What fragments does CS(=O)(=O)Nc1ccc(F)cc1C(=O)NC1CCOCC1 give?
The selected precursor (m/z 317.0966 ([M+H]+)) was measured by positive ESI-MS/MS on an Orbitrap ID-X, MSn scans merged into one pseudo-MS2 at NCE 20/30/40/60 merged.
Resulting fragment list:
<pre>
85.0647;24 (C5H9O+)
102.0912;55 (C5H12NO+)
109.0322;84
110.0162;27
122.0400;75 (C7H5FN+)
123.0478;51
137.0271;37
138.0349;73 (C7H5FNO+)
151.0426;33
152.0505;44 (C8H7FNO+)
154.0535;26
155.0376;71
167.0376;24
216.0125;100 (C8H7FNO3S+)
238.1112;100 (C12H15FN2O2+)
317.0941;51
</pre>
